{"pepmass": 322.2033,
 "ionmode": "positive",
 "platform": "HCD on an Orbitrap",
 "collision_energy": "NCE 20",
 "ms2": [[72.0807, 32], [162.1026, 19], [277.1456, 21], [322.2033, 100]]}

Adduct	[M+H]+
Candidate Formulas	C19H23N5 (+2.1 ppm), C11H24F5N5 (+2.6 ppm), C11H27N7O2S (+4.1 ppm); 8 CHNOPSFCl formulas within 5 ppm
Formula	C19H23N5
Fragments	277.1456 C17H17N4+, 72.0807 C4H10N+
Groups	tertiary amine; nitrile; benzene ring; pyridine; imidazole
Smiles	CC(C)c1cc(NCCN(C)C)n2c(nc3ccccc32)c1C#N
